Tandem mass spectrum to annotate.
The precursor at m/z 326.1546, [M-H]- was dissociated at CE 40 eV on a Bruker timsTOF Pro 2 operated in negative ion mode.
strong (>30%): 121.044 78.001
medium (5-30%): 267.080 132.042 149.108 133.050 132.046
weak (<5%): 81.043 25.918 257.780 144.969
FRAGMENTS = 267.080 C12H15N2O3S-, 132.046 C8H6NO-, 121.044 C3H9N2OS-, 78.001 CH4NOS-
FORMULA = C15H25N3O3S
RDBE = 5
GROUPS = amide, alcohol, benzene ring
SMILES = O=S(C)(=NCc1ccc(NC(=O)C(O)C(C)C)cc1)N(C)C
